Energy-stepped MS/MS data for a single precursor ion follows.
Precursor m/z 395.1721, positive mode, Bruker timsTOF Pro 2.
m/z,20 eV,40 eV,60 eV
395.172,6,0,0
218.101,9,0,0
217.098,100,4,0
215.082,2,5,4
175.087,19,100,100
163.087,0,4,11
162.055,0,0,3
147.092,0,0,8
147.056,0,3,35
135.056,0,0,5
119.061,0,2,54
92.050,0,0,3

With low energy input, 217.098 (C12H13N2O2+) is the prominent product ion; with high energy input, 175.087 (C10H11N2O+) is.
- What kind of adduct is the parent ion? [M+H]+
- Exercise: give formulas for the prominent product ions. 217.098 C12H13N2O2+; 175.087 C10H11N2O+; 163.087 C9H11N2O+; 147.056 C8H7N2O+; 119.061 C7H7N2+
- What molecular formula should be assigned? C21H22N4O4
- Proposed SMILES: CCn1c(=O)n(CCC(=O)Nc2ccc3c(c2)NC(=O)C(C)O3)c2ccccc21
